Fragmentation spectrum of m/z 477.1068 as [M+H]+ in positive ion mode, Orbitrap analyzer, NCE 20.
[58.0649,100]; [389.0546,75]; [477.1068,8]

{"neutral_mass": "476.1000", "candidate_formulas": "C18H22F2N4O5S2 (-0.9 ppm), C22H17FN8S2 (-1.3 ppm), C12H24F3N2O12P (-5.0 ppm); 225 CHNOPSFCl formulas within 5 ppm", "formula": "C18H22F2N4O5S2", "smiles": "C(O)C(O)C(C)Oc1cc(NS(=O)(=O)N2CCC2)nc(SCc2cccc(F)c2F)n1"}
